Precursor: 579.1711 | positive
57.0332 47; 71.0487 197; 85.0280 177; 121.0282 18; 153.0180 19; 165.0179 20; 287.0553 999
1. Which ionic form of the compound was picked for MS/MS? [M+H]+
2. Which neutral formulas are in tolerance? C27H30O14 (+0.5 ppm), C33H32Cl2O5 (+2.0 ppm), C32H32ClO6P (+2.3 ppm), C34H23N6O2P (+3.1 ppm), C18H37Cl2FN2O13 (-3.2 ppm); 394 CHNOPSFCl formulas within 5 ppm
3. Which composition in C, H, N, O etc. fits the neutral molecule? C27H30O14
4. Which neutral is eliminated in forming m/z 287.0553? C12H20O8
5. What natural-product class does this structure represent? Shikimates and Phenylpropanoids; Flavonoids; Flavonols
6. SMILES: CC1OC(Oc2cc(O)c3c(=O)c(OC4OC(C)C(O)C(O)C4O)c(-c4ccc(O)cc4)oc3c2)C(O)C(O)C1O
7. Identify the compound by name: Kaempferitrin
8. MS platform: Orbitrap ID-X
9. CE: 60% (normalized)
